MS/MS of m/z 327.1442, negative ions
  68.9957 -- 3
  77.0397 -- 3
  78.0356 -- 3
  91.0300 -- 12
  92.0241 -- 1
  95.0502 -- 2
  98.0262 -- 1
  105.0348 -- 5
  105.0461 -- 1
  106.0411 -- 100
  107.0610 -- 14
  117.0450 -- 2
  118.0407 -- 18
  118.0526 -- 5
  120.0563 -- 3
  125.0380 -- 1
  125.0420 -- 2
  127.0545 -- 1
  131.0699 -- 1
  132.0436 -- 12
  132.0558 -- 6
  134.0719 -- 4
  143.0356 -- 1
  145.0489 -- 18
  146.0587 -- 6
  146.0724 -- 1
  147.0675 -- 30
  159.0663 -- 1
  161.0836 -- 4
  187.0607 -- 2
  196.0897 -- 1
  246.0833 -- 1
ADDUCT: [M-H]-
FORMULA: C15H19F3N4O
FRAGMENTS: 147.0675 C7H7N4-; 145.0489 C7H7F2O-; 118.0407 C6H4N3-
RDBE: 7
SMILES: Cc1cc2c(NCC3(O)CCCC(C(F)(F)F)C3)nccn2n1
NAME: 1-[({2-methylpyrazolo[1,5-a]pyrazin-4-yl}amino)methyl]-3-(trifluoromethyl)cyclohexan-1-ol
INSTRUMENT: Bruker timsTOF Pro 2
COLLISION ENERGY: 60 eV
CCS: 174.2
